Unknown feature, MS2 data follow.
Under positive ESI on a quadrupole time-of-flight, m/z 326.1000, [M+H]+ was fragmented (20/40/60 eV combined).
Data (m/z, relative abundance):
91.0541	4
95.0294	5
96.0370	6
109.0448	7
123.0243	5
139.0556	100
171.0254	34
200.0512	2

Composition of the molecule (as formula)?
C16H14F3NO3
SMILES:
COc1ccc(CNC(=O)c2ccccc2OC(F)F)c(F)c1
